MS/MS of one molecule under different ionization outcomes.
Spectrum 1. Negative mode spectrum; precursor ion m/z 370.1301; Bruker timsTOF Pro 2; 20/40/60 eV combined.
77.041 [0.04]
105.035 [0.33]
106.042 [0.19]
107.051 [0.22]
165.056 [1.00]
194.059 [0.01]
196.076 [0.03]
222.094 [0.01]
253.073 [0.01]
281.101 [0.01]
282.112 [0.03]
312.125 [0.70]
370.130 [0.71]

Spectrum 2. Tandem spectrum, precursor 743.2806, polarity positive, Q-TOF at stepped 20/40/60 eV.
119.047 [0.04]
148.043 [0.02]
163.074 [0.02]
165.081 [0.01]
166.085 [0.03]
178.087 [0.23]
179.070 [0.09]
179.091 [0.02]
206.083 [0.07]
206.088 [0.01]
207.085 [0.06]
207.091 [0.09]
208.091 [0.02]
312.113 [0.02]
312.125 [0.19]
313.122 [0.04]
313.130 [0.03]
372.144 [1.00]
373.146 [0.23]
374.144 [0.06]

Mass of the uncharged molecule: 371.1374 from 370.1301 as [M-H]-; 371.1367 from 743.2806 as [2M+H]+.
1. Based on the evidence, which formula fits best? C20H21NO6
2. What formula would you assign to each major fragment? from the [2M+H]+ precursor, 372.144 C20H22NO6+; 312.125 C18H18NO4+; 206.083 C11H12NO3+; 179.070 C10H11O3+; 178.087 C10H12NO2+
3. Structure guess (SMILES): c12cc(NC(=O)COc3ccc(CC(=O)OC)cc3)ccc1OCCCO2
